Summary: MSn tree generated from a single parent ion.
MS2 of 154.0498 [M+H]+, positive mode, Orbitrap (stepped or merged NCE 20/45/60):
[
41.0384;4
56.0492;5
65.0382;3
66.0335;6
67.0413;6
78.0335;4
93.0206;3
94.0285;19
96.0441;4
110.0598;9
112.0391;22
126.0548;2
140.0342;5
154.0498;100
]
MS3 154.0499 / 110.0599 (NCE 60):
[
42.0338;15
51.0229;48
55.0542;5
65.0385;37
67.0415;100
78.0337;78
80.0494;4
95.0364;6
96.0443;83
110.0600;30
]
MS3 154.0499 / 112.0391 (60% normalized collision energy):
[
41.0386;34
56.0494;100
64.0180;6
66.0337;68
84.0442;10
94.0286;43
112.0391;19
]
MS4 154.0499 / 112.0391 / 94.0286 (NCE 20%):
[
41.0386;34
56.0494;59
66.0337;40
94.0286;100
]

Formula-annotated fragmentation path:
C7H8NO3+, minus CO2 gives C6H8NO+
C7H8NO3+, minus C2H2O gives C5H6NO2+, minus H2O gives C5H4NO+
Formula	C7H7NO3
Smiles	Cn1c(C(=O)O)cccc1=O
Name	1-Methyl-6-oxo-1,6-dihydropyridine-2-carboxylic acid
